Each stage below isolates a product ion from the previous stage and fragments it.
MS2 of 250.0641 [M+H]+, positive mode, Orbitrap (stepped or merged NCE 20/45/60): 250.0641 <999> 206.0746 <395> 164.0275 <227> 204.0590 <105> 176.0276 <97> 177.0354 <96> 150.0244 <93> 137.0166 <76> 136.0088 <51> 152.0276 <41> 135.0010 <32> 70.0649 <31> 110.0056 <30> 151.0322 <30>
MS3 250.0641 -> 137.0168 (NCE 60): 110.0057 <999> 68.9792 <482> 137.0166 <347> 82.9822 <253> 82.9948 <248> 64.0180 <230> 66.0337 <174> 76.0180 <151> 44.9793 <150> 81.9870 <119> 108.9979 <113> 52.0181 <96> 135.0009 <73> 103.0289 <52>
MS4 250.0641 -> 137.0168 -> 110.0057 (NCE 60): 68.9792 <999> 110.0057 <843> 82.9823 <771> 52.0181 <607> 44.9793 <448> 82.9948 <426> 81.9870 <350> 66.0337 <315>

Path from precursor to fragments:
C11H12N3O2S+ -(C5H7NO2)-> C6H5N2S+ -(CHN)-> C5H4NS+
FORMULA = C11H11N3O2S
SMILES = O=C(O)C1CCCN1c1ncnc2sccc12
